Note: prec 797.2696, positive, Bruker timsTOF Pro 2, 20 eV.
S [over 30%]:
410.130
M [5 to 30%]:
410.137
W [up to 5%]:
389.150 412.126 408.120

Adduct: [2M+Na]+
Formula: C20H19F2N3O3
Rdbe: 12
